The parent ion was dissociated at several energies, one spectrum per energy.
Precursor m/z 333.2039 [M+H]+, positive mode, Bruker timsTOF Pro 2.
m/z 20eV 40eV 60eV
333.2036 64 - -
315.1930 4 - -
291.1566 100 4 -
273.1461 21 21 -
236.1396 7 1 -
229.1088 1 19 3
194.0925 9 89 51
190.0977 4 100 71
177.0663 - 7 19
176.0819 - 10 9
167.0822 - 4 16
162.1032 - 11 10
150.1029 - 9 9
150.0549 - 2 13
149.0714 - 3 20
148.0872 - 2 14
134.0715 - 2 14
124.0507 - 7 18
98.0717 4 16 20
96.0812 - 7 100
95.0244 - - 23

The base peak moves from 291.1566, C13H19N6O2+, at the lowest energy to 96.0812, C6H10N+, at the highest.
{"fragments": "291.1566 C13H19N6O2+; 273.1461 C13H17N6O+; 194.0925 C9H12N3O2+; 190.0977 C10H12N3O+; 177.0663 C9H9N2O2+; 176.0819 C9H10N3O+; 162.1032 C9H12N3+; 149.0714 C8H9N2O+", "formula": "C16H24N6O2", "smiles": "CC(C)Oc1cc(N2CCCC(O)(Cc3nncn3C)C2)ncn1"}
